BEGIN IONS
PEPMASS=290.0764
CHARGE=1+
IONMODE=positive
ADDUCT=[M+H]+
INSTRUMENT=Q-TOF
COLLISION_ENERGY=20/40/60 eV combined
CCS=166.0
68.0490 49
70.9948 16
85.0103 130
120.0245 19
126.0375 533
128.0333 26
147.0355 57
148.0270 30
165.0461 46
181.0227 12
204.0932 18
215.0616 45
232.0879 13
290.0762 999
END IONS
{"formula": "C14H12FN3OS", "smiles": "Cc1nc(C)c(Cn2cnc3cc(F)ccc3c2=O)s1"}
